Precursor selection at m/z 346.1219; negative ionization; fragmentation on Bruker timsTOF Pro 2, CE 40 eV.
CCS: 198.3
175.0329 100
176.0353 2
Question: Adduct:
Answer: [M-H]-
Question: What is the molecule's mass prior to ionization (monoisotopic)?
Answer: 347.1304
Question: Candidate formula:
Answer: C17H21N3O3S
Question: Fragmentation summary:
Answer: 175.0329 C9H7N2S-
Question: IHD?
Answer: 9
Question: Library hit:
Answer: 1-{[4-(hydroxymethyl)oxan-4-yl]methyl}-3-(4-phenyl-1,3-thiazol-2-yl)urea
Question: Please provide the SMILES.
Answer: O=C(NCC1(CO)CCOCC1)Nc1nc(-c2ccccc2)cs1
